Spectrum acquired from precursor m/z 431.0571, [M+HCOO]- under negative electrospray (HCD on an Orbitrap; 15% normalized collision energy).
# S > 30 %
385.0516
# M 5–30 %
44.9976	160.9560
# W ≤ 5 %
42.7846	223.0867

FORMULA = C20H16Cl2N2O2
FRAGMENTS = 385.0516 C20H15Cl2N2O2-, 223.0867 C14H11N2O-, 160.9560 C6H3Cl2O-
GROUPS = amide; benzene ring; pyridine; aryl chloride
SMILES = O=C(NCc1ccccn1)c1ccc(COc2cc(Cl)ccc2Cl)cc1
